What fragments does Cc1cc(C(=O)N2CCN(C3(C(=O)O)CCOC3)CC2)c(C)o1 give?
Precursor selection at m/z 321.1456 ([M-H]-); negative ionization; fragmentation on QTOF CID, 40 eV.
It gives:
• [82.065:49] (C5H8N-)
• [93.034:14] (C6H5O-)
• [95.049:33] (C6H7O-)
• [122.025:8] (C6H4NO2-)
• [164.072:20] (C9H10NO2-)
• [207.113:8] (C11H15N2O2-)
• [232.122:100]
• [247.144:15] (C14H19N2O2-)
